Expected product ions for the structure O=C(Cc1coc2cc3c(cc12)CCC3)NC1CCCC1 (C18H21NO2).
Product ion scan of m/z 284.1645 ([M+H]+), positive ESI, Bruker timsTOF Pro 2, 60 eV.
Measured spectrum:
[(91.055 35) [C7H7+]|(105.071 9)|(115.055 90) [C9H7+]|(117.071 85) [C9H9+]|(127.055 19) [C10H7+]|(128.063 78) [C10H8+]|(130.078 6) [C10H10+]|(141.071 9) [C11H9+]|(143.086 21) [C11H11+]|(145.065 16) [C10H9O+]|(145.102 13) [C11H13+]|(171.081 100) [C12H11O+]]
